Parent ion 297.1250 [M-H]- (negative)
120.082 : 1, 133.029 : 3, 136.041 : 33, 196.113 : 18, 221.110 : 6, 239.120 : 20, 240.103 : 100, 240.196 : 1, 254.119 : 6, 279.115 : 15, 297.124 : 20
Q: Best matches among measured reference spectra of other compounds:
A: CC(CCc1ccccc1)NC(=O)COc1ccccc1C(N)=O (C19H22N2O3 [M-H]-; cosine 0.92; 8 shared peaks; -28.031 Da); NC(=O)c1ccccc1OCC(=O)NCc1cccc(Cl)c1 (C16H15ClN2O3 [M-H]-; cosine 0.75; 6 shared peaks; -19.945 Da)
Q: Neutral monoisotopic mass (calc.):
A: 298.1317
Q: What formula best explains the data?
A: C17H18N2O3
Q: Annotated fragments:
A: 240.103 C15H14NO2-; 239.120 C15H15N2O-; 136.041 C7H6NO2-
Q: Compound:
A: 2-{[(3-ethylphenyl)carbamoyl]methoxy}benzamide
Q: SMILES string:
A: C(C)c1cccc(NC(=O)COc2ccccc2C(N)=O)c1
Q: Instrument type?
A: Bruker timsTOF Pro 2
Q: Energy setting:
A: 20 eV
Q: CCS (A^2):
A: 174.8
